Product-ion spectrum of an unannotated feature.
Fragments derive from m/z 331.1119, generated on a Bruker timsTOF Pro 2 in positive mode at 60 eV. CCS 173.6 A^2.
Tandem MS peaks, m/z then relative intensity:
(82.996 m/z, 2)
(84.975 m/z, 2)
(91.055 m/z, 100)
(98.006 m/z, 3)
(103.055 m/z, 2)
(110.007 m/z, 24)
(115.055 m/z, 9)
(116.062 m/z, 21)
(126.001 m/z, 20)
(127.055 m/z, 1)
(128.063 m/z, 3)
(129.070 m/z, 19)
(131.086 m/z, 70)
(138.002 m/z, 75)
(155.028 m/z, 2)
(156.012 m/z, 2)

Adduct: [M+H]+
Formula: C17H18N2O3S
Groups: carboxylic acid; amide; benzene ring; thiazole
Name: 2-{2-[(1,2,3,4-tetrahydronaphthalen-2-yl)formamido]ethyl}-1,3-thiazole-4-carboxylic acid
Smiles: O=C(O)c1csc(CCNC(=O)C2CCc3ccccc3C2)n1
